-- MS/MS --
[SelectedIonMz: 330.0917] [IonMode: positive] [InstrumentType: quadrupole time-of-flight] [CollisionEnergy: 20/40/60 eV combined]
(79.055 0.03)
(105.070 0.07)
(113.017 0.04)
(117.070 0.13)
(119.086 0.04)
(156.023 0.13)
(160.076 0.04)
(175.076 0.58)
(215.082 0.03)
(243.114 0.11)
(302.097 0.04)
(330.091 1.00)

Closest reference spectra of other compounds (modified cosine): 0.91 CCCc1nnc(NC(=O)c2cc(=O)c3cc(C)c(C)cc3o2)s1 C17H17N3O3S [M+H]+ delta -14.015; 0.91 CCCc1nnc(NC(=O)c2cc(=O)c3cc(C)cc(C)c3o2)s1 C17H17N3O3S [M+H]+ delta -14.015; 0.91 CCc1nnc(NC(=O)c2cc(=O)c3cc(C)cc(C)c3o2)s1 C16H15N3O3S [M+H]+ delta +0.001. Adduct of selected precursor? [M+H]+. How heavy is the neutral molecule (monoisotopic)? 329.0834. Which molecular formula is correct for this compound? C16H15N3O3S. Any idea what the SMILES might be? CCc1nnc(NC(=O)c2cc(=O)c3c(C)cc(C)cc3o2)s1.
